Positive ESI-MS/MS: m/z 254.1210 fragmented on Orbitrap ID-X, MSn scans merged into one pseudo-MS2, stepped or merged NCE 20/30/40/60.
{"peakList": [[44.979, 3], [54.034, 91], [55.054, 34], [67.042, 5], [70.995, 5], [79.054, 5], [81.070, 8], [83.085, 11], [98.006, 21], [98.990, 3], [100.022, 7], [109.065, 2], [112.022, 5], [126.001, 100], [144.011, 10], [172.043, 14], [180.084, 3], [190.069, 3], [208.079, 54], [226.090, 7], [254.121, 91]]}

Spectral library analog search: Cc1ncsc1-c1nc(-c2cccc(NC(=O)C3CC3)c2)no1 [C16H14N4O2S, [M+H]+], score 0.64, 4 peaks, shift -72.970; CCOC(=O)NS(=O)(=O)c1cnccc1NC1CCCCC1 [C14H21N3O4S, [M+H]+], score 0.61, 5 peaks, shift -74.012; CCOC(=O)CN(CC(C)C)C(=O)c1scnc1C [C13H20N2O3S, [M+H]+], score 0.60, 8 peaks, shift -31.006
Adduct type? [M+H]+
Assigned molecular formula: C13H19NO2S
Fragment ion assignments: 208.079 C11H14NOS+, 126.001 C5H4NOS+, 55.054 C4H7+
Which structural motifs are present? ester; thiophene
Write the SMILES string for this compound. CCOC(=O)c1c(C2CCCCC2)csc1N
